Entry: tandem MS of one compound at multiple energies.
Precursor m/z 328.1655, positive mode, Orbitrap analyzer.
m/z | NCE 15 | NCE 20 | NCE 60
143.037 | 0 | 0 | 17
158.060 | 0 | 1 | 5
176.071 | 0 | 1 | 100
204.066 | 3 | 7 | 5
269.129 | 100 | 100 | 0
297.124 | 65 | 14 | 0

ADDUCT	[M+H]+
FRAGMENTS	297.124 C17H17N2O3+, 269.129 C16H17N2O2+, 143.037 C9H5NO+
FORMULA	C18H21N3O3
SMILES	CNC(=O)C1(NC(=O)c2cc3ccccc3c(OC)n2)CCCC1
